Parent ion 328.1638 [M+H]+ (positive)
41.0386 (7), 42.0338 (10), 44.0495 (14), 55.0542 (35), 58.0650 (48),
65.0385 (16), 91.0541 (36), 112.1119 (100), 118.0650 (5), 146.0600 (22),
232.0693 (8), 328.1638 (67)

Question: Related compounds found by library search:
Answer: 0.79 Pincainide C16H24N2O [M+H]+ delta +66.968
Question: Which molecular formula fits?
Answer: C16H20F3N3O
Question: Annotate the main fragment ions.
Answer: 146.0600 C9H8NO+; 112.1119 C7H14N+; 91.0541 C7H7+; 58.0650 C3H8N+; 55.0542 C4H7+
Question: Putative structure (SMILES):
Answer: O=C(CN1CCCCCC1)NN=Cc1cccc(C(F)(F)F)c1
Question: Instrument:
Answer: Orbitrap ID-X, MSn scans merged into one pseudo-MS2
Question: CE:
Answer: NCE 20/40/45/60 merged
